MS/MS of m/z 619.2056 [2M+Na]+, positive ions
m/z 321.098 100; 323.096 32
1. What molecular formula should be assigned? C14H19ClN2O3
2. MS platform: Bruker timsTOF Pro 2
3. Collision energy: 20 eV
4. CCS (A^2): 237.4
